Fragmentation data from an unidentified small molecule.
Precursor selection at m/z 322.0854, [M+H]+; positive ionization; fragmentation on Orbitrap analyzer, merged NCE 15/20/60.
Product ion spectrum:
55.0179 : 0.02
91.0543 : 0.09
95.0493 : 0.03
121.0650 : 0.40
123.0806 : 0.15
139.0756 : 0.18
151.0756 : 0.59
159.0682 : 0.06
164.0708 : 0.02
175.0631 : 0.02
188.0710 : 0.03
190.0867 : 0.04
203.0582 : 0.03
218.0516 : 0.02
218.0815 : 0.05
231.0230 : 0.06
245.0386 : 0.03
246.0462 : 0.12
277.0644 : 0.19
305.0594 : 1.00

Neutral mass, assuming [M+H]+: 322.0854 - 1.0073 = 321.0781 Da.
Searched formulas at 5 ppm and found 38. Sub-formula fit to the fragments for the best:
C14H15N3O4S -0.6 ppm, 100%
C12H17FNO6P +1.2 ppm, 93%
C12H9F2N7O2 -1.4 ppm, 95%
C9H16ClN7O2S +2.0 ppm, 97%
Rather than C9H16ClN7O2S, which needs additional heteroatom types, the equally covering C14H15N3O4S is selected (-0.6 ppm, RDBE 9).
Fragment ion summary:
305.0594 C14H13N2O4S+, loss of ammonia (H3N)
277.0644 C13H13N2O3S+, loss of formamide (or NH3 + CO) (CH3NO)
246.0462 C12H10N2O2S+, loss of C2H6NO2
231.0230 C11H7N2O2S+, loss of C3H9NO2
139.0756 C8H11O2+, loss of C6H5N3O2S
121.0650 C8H9O+, loss of C6H7N3O3S
91.0543 C7H7+, loss of C7H9N3O4S
Observed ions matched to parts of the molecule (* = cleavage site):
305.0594 *C(=O)Cn1c(-c2cc(OC)ccc2OC)cc(=O)[nH]c1=S
277.0644 *Cn1c(-c2cc(OC)ccc2OC)cc(=O)[nH]c1=S
139.0756 *c1cc(OC)ccc1OC
Candidate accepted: COc1ccc(OC)c(-c2cc(=O)[nH]c(=S)n2CC(N)=O)c1, C14H15N3O4S.
Which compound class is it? Diazines / Pyrimidines and pyrimidine derivatives
